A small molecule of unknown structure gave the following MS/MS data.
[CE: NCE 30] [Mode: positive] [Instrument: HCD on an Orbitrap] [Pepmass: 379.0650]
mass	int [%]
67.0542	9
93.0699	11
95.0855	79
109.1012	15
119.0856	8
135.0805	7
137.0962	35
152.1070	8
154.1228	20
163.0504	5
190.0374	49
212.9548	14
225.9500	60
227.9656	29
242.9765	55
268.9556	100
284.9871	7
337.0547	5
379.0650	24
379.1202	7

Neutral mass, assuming [M+H]+: 379.0650 - 1.0073 = 378.0577 Da.
Allowing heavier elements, C17H19BrN2O3 fits at -0.5 ppm (RDBE 9).
Interpreting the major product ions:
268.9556 C9H6BrN2O3+, loss of C8H14
242.9765 C8H8BrN2O2+, loss of C9H12O
227.9656 C8H7BrNO2+, loss of C9H13NO
225.9500 C8H5BrNO2+, loss of C9H15NO
190.0374 C9H6N2O3+, loss of C8H14Br
137.0962 C9H13O+, loss of C8H7BrN2O2
95.0855 C7H11+, loss of C10H9BrN2O3
The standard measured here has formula C17H19BrN2O3 and structure CC12CCCCC1C2C(=O)NN=Cc1cc2c(cc1Br)OCO2.
Stereo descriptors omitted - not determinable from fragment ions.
